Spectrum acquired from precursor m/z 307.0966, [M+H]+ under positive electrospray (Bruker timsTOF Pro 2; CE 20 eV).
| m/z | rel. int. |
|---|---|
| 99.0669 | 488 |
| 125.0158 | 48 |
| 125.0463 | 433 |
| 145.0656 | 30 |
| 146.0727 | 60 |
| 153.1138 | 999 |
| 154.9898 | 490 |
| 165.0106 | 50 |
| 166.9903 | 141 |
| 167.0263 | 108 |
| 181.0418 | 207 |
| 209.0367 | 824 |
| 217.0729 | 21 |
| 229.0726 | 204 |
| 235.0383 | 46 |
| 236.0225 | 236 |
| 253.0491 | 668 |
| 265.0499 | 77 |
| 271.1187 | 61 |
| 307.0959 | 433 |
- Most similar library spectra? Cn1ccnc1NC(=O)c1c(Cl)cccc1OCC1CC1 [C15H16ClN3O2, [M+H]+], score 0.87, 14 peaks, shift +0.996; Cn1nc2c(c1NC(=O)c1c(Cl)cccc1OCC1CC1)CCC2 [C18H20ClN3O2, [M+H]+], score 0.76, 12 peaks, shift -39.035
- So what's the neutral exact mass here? 306.0884
- Candidate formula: C14H15ClN4O2
- Formula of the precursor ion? C14H16ClN4O2+
- The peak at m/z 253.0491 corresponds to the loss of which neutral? C4H6
- Annotated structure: Cn1cnnc1NC(=O)c1c(Cl)cccc1OCC1CC1
